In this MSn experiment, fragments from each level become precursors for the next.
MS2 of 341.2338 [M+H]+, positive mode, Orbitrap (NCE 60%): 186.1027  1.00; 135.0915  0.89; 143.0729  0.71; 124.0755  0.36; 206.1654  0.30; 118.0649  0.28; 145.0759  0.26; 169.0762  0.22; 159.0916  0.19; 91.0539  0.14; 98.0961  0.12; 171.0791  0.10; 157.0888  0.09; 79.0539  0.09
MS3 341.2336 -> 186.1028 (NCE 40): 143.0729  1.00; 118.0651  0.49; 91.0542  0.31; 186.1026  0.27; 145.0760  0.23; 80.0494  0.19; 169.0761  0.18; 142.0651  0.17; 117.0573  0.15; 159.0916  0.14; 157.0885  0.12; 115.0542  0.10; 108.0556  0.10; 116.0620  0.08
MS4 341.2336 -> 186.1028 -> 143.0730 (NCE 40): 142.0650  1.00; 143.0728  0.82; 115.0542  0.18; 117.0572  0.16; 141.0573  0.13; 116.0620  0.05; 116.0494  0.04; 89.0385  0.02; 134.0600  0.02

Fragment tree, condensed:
C20H29N4O+ -(C9H17NO)-> C11H12N3+ -(CH3N2)-> C10H9N+
formula: C20H28N4O
smiles: Cc1cc(C)n(-c2ccc(CNC3CCCC34CCOCC4)cn2)n1
